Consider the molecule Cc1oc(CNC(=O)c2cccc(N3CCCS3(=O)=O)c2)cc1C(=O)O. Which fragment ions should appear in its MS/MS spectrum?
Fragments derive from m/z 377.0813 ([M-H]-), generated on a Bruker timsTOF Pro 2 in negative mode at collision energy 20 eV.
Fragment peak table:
high (30-100%): 137.0232	254.1051	269.1282
low (0-5%): 289.0693
